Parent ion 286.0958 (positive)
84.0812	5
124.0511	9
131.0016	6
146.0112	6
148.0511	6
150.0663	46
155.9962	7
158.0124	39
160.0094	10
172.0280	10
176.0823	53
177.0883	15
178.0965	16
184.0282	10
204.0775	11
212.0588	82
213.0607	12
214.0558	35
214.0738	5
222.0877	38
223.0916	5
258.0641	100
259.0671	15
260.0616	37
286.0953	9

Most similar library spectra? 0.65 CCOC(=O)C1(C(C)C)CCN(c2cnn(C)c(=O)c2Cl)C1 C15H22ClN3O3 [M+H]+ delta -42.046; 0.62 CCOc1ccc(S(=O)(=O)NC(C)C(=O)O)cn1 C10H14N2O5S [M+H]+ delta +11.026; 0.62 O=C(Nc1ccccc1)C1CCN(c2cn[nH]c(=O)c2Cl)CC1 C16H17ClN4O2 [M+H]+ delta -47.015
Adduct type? [M+H]+
Mass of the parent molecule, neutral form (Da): 285.0880
Candidate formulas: C12H16ClN3O3 (+1.8 ppm), C18H11N3O (-5.9 ppm), C10H13ClFN7 (-6.9 ppm); 30 CHNOPSFCl formulas within 10 ppm
Top-ranked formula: C12H16ClN3O3
Key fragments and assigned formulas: 258.0641 C10H13ClN3O3+, 212.0588 C9H11ClN3O+, 176.0823 C9H10N3O+, 158.0124 C5H5ClN3O+, 150.0663 C7H8N3O+
Neutral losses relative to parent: C2H4 (ethylene) to 258.0641
Structure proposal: CCOC(=O)C1CCCN(c2cn[nH]c(=O)c2Cl)C1
Compound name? ethyl 1-(5-chloro-6-oxo-1,6-dihydropyridazin-4-yl)piperidine-3-carboxylate
Instrument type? Bruker timsTOF Pro 2
Which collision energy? 40 eV
CCS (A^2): 159.6
